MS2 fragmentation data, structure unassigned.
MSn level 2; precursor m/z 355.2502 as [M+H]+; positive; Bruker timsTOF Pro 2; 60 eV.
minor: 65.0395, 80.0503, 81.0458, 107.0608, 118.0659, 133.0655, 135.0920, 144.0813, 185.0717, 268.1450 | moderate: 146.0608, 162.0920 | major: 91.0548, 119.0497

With [M+H]+ as the ion type, we get M = 355.2502 - 1.0073 = 354.2429.
A 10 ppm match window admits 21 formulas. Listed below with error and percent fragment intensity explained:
C18H31FN4O2 -0.5 ppm, 99%
C19H35N2O2P -2.0 ppm, 91%
C21H30N4O +2.7 ppm, 100%
C18H34N4OS -6.8 ppm, 91%
Fragment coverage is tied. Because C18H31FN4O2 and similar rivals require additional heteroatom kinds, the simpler C21H30N4O is chosen (+2.7 ppm; RDBE 9).
Candidate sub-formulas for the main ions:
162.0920 C10H12NO+, loss of C11H19N3
146.0608 C9H8NO+, loss of C12H23N3
119.0497 C8H7O+, loss of C13H24N4
91.0548 C7H7+, loss of C14H24N4O; benzyl/tropylium
For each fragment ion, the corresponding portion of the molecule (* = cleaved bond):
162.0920 *C(=O)c1ccccc1CN(C)C
119.0497 *Cc1ccccc1C(*)=O
91.0548 *Cc1ccccc1*
Spectrum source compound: CCCn1nccc1C1CCN(C(=O)c2ccccc2CN(C)C)CC1, C21H30N4O.
